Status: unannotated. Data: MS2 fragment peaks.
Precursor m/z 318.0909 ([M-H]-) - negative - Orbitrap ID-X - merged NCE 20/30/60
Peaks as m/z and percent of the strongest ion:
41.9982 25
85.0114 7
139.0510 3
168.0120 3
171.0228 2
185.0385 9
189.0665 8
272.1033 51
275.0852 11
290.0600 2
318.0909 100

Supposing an [M-H]- ion, M works out to 318.0909 + 1.0073 = 319.0982 Da.
30 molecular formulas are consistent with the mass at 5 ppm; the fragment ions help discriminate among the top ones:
C9H18N7O2PS +0.5 ppm, 48%
C12H21ClF3NOS -0.8 ppm, 77%
C13H19F2N3S2 -2.1 ppm, 49%
C15H17N3O3S -2.8 ppm, 100%
C7H19ClFN7O2S -3.7 ppm, 86%
Looks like C15H17N3O3S is the answer: fragments fit, -2.8 ppm, RDBE 9.
Interpretation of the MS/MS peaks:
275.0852 C14H15N2O2S-, loss of isocyanic acid (CHNO)
272.1033 C14H14N3O3-, loss of CH2S
189.0665 C10H9N2O2-, loss of C5H7NOS
185.0385 C7H9N2O2S-, loss of C8H7NO
41.9982 CNO-, loss of C14H16N2O2S; cyanate
Structural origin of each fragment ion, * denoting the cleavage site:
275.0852 *N(CC(=O)NCc1ccccc1)C(=O)C1(*)CCSC1
185.0385 *CN1C(=O)NC2(CCSC2)C1=O
Structure: O=C(CN1C(=O)NC2(CCSC2)C1=O)NCc1ccccc1 (C15H17N3O3S).
